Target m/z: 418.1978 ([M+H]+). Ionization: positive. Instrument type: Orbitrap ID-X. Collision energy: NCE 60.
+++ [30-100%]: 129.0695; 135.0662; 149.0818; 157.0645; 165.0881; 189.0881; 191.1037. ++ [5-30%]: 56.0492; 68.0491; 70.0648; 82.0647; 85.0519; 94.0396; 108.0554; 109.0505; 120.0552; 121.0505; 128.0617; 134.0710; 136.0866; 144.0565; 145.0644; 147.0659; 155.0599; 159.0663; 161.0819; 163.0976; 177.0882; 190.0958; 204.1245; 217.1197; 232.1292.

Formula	C22H23N7O2
Smiles	c12ncnc(N3CCN(C(=O)COc4ccc5ccccc5c4)CC3)c1nnn2CC
